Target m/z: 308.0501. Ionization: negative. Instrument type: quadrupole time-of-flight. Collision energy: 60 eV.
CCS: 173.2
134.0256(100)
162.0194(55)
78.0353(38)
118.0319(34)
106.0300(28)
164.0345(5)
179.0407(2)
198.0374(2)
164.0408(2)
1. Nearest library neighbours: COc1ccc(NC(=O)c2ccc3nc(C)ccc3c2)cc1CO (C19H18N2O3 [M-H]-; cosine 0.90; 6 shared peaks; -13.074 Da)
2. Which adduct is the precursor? [M-H]-
3. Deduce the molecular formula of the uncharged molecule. C15H13ClFNO3
4. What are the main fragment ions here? 164.0345 C8H6NO3-; 162.0194 C8H4NO3-; 106.0300 C6H4NO-
5. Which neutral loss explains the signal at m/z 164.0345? C7H6ClF
6. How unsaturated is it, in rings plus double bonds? 9
7. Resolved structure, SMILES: COc1ccc(NC(=O)c2cccc(Cl)c2F)cc1CO
8. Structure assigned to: 3-chloro-2-fluoro-N-[3-(hydroxymethyl)-4-methoxyphenyl]benzamide
